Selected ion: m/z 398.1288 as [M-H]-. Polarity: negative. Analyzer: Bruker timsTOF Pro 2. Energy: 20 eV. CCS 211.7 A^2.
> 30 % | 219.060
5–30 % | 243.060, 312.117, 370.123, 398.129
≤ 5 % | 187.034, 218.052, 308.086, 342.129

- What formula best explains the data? C19H21N5O3S
- Note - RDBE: 12
- Translate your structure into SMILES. COc1ccc(C)cc1-c1csc(NC(=O)c2cn(CC3(C)COC3)nn2)n1
